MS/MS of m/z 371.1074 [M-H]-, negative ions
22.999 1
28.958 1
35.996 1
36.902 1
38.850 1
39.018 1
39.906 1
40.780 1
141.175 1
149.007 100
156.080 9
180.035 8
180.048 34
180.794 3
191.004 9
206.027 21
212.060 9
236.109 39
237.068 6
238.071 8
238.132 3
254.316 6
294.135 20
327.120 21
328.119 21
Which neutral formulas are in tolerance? C19H20N2O4S (+0.8 ppm), C11H19ClF6N4O (-1.3 ppm), C22H17ClN4 (+1.3 ppm), C16H16N6O5 (-9.5 ppm); 125 CHNOPSFCl formulas within 10 ppm. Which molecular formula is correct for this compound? C19H20N2O4S. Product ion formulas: 327.120 C18H19N2O2S-, 206.027 C10H8NO2S-, 191.004 C9H5NO2S-, 180.048 C9H10NOS-, 149.007 C8H5OS-. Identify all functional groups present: carboxylic acid; amide; lactam; benzene ring; thiophene. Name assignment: 4-({N-methyl-1-[1-methyl-5-oxo-2-(thiophen-2-yl)pyrrolidin-3-yl]formamido}methyl)benzoic acid. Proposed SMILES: CN(Cc1ccc(C(=O)O)cc1)C(=O)C1CC(=O)N(C)C1c1cccs1. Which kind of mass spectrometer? Bruker timsTOF Pro 2. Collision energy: 40 eV. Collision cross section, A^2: 211.5.
